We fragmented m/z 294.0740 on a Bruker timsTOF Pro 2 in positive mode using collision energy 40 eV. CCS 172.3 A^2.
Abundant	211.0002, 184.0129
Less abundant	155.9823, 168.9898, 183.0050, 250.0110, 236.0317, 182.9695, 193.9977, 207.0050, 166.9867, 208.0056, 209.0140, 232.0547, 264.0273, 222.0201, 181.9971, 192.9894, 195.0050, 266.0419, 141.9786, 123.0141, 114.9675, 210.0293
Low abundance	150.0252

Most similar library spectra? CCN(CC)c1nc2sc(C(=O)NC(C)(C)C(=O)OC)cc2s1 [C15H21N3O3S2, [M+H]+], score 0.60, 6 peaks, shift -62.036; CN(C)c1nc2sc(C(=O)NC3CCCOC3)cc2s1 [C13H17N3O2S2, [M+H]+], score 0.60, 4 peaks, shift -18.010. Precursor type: [M+H]+. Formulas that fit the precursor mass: C10H16FN3O2S2 (-0.3 ppm), C8H17ClFNO7 (-3.5 ppm), C13H15N3OS2 (+3.6 ppm), C7H18Cl2FN5S (+7.9 ppm), C8H15F4N3S2 (+8.1 ppm); 51 CHNOPSFCl formulas within 10 ppm. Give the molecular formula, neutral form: C13H15N3OS2. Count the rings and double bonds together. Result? 8. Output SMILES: C#CCNC(=O)c1cc2sc(N(CC)CC)nc2s1.
